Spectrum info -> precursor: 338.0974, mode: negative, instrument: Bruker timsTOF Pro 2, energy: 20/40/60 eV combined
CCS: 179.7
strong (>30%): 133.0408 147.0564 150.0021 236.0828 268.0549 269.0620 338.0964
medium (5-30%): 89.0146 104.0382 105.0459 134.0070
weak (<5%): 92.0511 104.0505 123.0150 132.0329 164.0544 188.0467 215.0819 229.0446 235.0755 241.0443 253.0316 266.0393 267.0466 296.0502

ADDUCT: [M-H]-
FORMULA: C18H17N3O2S
SMILES: C=CCSc1ccccc1NC(=O)Cn1ccc(C)c(C#N)c1=O
NAME: 2-(3-cyano-4-methyl-2-oxo-1,2-dihydropyridin-1-yl)-N-[2-(prop-2-en-1-ylsulfanyl)phenyl]acetamide
